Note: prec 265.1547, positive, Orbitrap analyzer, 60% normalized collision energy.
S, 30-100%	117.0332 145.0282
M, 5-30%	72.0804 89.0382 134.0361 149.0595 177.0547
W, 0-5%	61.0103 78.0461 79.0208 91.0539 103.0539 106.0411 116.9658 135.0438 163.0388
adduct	[M+H]+
formula	C14H20N2O3
rdbe	6
groups	amide; phenol; methoxy; primary amine; benzene ring
name	Feruloylputrescine
smiles	COc1cc(C=CC(=O)NCCCCN)ccc1O
